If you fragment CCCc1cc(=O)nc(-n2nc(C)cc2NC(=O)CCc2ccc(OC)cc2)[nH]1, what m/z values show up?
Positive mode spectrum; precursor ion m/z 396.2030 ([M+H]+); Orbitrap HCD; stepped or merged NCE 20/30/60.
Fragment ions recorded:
98.0709 (44) (C4H8N3+)
121.0645 (23) (C8H9O+)
137.0706 (17) (C7H9N2O+)
234.1350 (100) (C11H16N5O+)
242.1289 (8) (C14H16N3O+)
396.2037 (21) (C21H26N5O3+)
